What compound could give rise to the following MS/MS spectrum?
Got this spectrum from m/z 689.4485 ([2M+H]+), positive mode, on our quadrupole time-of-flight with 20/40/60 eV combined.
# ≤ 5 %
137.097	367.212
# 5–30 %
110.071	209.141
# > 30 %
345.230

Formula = C19H28N4O2
Smiles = COC1CC(c2nnc3n2CCC3)N(C(=O)C=C2CCC(C)CC2)C1
